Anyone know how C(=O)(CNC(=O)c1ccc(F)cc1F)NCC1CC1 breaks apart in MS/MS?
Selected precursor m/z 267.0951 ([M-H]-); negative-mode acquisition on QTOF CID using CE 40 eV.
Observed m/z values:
dominant (> 30 %): m/z 93.015, 113.021
intermediate (5–30 %): m/z 73.008, 153.067
minor (≤ 5 %): m/z 95.030, 125.072, 153.070
